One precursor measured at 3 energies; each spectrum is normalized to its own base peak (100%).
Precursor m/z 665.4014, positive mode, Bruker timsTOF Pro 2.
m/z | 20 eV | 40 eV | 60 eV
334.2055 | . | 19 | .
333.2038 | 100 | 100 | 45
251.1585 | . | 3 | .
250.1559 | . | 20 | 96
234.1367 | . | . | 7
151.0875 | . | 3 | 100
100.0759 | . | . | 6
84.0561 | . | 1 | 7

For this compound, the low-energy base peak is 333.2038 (C16H25N6O2+) and the high-energy base peak is 151.0875 (C8H11N2O+).
1. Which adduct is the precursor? [2M+H]+
2. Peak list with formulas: 333.2038 C16H25N6O2+; 250.1559 C13H20N3O2+; 151.0875 C8H11N2O+
3. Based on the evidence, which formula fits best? C16H24N6O2
4. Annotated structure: COC1CC(c2nncn2C)N(C(=O)c2cc(C(C)(C)C)n[nH]2)C1
